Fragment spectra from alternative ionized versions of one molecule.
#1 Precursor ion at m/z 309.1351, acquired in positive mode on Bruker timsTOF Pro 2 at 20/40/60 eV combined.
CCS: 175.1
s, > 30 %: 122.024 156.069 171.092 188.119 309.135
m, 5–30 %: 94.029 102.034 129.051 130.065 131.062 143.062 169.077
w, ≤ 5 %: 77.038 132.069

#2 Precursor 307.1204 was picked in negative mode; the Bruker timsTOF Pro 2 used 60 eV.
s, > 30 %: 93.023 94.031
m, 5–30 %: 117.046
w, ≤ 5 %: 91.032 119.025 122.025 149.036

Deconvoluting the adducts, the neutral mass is 308.1278 from 309.1351 as [M+H]+; 308.1277 from 307.1204 as [M-H]-.
Which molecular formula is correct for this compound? C17H16N4O2. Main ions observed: from the [M+H]+ precursor, 188.119 C11H14N3+, 171.092 C11H11N2+, 169.077 C11H9N2+, 156.069 C10H8N2+, 122.024 C6H4NO2+. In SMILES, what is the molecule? O=C(NCc1nc2ccccc2n1C1CC1)c1ccc(O)nc1.
